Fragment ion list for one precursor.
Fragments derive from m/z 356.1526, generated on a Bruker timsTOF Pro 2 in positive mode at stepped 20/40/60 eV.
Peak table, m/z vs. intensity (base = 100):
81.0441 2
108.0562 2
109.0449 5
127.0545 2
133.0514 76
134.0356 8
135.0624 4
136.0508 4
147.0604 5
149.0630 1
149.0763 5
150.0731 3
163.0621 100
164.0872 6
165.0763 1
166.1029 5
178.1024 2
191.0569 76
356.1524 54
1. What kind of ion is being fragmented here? [M+H]+
2. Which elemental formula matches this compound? C18H18FN5O2
3. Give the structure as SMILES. CC1c2c(F)cccc2CCN1C(=O)Cn1cnc2c(cnn2C)c1=O
